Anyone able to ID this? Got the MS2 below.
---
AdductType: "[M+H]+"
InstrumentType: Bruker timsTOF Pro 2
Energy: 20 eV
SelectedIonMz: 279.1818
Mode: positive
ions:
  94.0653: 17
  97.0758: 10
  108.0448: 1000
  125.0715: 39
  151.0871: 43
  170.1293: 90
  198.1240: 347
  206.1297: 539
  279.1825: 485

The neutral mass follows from [M+H]+ as 279.1818 - 1.0073 = 278.1745 Da.
Elemental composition C14H22N4O2 (+0.9 ppm, RDBE 6), picked from 8 formulas within 10 ppm.
Reading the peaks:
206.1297 C11H16N3O+, loss of C3H7NO
198.1240 C9H16N3O2+, loss of C5H7N
170.1293 C8H16N3O+, loss of C6H7NO
151.0871 C8H11N2O+, loss of C6H12N2O
125.0715 C6H9N2O+, loss of C8H14N2O
108.0448 C6H6NO+, loss of C8H17N3O
These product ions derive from CN(C)C(=O)CN1CCN(C(=O)c2cccn2C)CC1, molecular formula C14H22N4O2.
